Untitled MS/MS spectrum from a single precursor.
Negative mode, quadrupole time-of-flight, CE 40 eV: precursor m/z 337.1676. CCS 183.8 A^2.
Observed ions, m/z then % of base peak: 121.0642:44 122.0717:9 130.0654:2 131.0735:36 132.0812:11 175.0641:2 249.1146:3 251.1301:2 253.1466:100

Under [M-H]-, neutral M equals 337.1676 + 1.0073 = 338.1749 Da.
Q: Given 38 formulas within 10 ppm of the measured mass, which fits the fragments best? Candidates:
C19H22N4O2 +1.8 ppm, 100%
C17H27N2O3P -3.1 ppm, 100%
C18H27ClN2O2 -3.6 ppm, 100%
C14H23ClN8 +4.3 ppm, 100%
C12H19FN10O +6.3 ppm, 100%
Product-ion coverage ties C19H22N4O2 with C14H23ClN8; formula assigned as C19H22N4O2 (+1.8 ppm, RDBE 11).
Assigned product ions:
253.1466 C15H17N4-, loss of C4H4O2
132.0812 C9H10N-, loss of C10H11N3O2
131.0735 C9H9N-, loss of C10H12N3O2
122.0717 C6H8N3-, loss of C13H13NO2
121.0642 C8H9O-, loss of C11H12N4O
Annotated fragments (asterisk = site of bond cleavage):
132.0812 *c1cccc2c1CCCN2*
131.0735 *c1cccc2c1CCCN2*
Structure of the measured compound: 1-[(4,5-dicyclopropyl-4H-1,2,4-triazol-3-yl)methyl]-1,2,3,4-tetrahydroquinoline-5-carboxylic acid, C19H22N4O2, O=C(O)c1cccc2c1CCCN2Cc1nnc(C2CC2)n1C1CC1.
